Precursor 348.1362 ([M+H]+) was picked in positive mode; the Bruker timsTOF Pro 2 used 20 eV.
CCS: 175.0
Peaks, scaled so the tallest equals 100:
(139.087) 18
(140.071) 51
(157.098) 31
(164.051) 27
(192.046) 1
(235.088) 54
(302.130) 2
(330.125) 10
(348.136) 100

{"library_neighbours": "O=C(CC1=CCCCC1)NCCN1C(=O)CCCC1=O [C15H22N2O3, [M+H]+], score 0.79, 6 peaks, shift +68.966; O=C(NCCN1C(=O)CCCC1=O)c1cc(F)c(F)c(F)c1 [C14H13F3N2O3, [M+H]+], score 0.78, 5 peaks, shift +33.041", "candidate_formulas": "C10H15F6N7 (-1.1 ppm), C17H18FN3O4 (+2.3 ppm), C11H20F3N3O6 (-4.3 ppm); 73 CHNOPSFCl formulas within 10 ppm", "formula": "C17H18FN3O4", "smiles": "O=C1CC(C(=O)NCCN2C(=O)CCCC2=O)c2ccc(F)cc2N1"}
